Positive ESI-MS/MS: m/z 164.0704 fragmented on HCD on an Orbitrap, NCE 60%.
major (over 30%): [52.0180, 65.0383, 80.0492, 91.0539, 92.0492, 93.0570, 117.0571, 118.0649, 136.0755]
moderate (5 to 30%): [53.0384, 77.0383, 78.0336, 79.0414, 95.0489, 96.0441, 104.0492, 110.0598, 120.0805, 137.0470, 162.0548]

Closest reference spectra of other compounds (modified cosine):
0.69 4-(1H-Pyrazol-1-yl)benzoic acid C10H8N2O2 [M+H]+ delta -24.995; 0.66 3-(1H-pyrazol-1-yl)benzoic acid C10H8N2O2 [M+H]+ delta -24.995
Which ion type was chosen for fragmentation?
[M+H]+
Neutral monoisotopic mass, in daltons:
163.0633
Candidate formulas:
C9H9NO2 (-1.3 ppm), C4H10ClN5 (+4.0 ppm)
Which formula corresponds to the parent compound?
C9H9NO2
Annotated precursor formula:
C9H10NO2+
Top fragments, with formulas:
136.0755 C8H10NO+; 118.0649 C8H8N+; 117.0571 C8H7N+
Give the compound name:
5-cyclopropylnicotinic acid
Report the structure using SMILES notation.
c1ncc(C(=O)O)cc1C1CC1
